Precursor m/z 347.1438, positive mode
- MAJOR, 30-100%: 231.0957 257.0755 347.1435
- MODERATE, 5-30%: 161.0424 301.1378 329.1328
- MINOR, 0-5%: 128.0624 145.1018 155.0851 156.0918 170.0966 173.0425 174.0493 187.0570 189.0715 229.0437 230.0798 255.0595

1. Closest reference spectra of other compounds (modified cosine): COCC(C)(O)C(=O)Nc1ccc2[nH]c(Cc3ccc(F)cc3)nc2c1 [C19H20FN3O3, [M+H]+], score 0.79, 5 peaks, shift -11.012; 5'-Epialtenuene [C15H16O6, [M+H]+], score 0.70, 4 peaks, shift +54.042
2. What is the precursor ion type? [M+H]+
3. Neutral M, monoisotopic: 346.1351
4. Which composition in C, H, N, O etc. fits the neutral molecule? C18H22N2O3S
5. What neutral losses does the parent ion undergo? H2O (water) to 329.1328
6. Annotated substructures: amide, alcohol, benzene ring, thiazole
7. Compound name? N-[4-(2,3-dihydro-1H-inden-5-yl)-5-methyl-1,3-thiazol-2-yl]-2,3-dihydroxy-2-methylbutanamide
8. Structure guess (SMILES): Cc1sc(NC(=O)C(C)(O)C(C)O)nc1-c1ccc2c(c1)CCC2
9. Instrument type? Bruker timsTOF Pro 2
10. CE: stepped 20/40/60 eV
11. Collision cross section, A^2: 191.2
